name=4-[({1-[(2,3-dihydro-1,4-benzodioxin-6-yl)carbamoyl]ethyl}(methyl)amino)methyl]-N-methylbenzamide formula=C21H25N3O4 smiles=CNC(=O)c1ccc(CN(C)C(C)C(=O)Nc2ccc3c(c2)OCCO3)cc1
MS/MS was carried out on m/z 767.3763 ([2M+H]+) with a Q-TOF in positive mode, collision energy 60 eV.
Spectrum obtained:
120.0807 2 C8H10N+
148.0762 25 C9H10NO+
205.1342 100 C12H17N2O+
384.1931 2 C21H26N3O4+
Ion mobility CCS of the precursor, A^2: 273.1
